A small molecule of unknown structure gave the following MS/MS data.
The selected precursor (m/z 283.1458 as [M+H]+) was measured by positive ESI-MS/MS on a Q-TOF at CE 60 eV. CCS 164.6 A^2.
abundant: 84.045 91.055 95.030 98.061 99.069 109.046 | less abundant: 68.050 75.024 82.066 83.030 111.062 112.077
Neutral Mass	282.1380
Precursor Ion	C14H20FN2O3+
Fragments	111.062 C7H8F+, 109.046 C7H6F+, 99.069 C5H9NO+, 98.061 C5H8NO+, 95.030 C6H4F+, 84.045 C4H6NO+, 83.030 C5H4F+, 68.050 C4H6N+
Diagnostic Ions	109.046 = fluorobenzyl
Formula	C14H19FN2O3
Rdbe	6
Groups	amide, tertiary amine, benzene ring, morpholine, aryl fluoride
Smiles	CC1OCCN(CCOc2ccc(F)cc2)C1C(N)=O
